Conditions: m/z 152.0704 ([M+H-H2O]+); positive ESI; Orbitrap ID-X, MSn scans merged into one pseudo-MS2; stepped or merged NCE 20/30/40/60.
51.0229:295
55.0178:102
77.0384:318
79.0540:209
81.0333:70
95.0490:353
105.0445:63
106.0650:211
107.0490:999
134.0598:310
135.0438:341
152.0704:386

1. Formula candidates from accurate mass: C6H13F2NS (+0.1 ppm), C8H11NO3 (-1.2 ppm)
2. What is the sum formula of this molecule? C8H11NO3
3. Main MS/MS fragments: 135.0438 C8H7O2+, 107.0490 C7H7O+, 95.0490 C6H7O+
4. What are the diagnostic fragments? 77.0384 = phenyl
5. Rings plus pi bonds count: 4
6. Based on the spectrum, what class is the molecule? Benzenediols
7. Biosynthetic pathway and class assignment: Alkaloids; Tyrosine alkaloids
8. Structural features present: phenol, alcohol, primary amine, benzene ring
9. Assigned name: norepinephrine
10. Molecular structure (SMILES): c1cc(C(O)CN)cc(O)c1O
